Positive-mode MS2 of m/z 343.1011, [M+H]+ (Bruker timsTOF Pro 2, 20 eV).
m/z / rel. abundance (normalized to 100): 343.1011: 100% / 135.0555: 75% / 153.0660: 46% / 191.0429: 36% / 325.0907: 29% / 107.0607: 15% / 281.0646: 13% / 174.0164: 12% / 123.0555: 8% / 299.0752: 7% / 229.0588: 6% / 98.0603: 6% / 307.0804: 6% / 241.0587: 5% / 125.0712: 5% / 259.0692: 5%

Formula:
C14H13F3N4O3
Please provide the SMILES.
O=C(NC1COCC1Oc1cn[nH]c1)c1ccc(C(F)(F)F)cn1
So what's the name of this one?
N-[(3S,4S)-4-(1H-pyrazol-4-yloxy)oxolan-3-yl]-5-(trifluoromethyl)pyridine-2-carboxamide
